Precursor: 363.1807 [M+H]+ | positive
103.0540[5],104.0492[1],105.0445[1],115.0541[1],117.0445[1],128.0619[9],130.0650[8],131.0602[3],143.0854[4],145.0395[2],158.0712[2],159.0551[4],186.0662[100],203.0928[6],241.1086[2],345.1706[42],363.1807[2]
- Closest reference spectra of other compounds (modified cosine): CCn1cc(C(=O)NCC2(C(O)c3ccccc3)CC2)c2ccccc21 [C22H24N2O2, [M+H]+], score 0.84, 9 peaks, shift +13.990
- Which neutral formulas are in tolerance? C21H30OS2 (-1.1 ppm), C20H26O6 (+1.3 ppm), C21H22N4O2 (-2.4 ppm); 34 CHNOPSFCl formulas within 5 ppm
- What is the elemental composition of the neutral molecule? C21H22N4O2
- Mass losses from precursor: H2O (water) to 345.1706
- Can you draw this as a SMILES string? Cn1cc(C(=O)NCC2(C(O)c3ccccc3)CC2)c(-c2cccnc2)n1
- Instrument: Orbitrap ID-X
- Which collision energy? merged NCE 15/20/60
